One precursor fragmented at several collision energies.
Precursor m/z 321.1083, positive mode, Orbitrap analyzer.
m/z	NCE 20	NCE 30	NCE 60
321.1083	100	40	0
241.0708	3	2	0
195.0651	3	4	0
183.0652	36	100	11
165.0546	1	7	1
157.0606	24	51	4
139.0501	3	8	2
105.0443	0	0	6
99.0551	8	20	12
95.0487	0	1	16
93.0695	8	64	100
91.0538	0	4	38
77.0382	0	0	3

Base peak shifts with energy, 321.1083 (C15H17N2O6+) first, then 93.0695 (C7H9+) at the top of the ramp.
adduct: [M+H]+
fragments: 183.0652 C9H11O4+; 157.0606 C6H9N2O3+; 99.0551 C4H7N2O+; 95.0487 C6H7O+; 93.0695 C7H9+; 91.0538 C7H7+
formula: C15H16N2O6
smiles: Cc1cc(NC(=O)COC(=O)C2C3CC4OC(=O)C2C4C3)no1
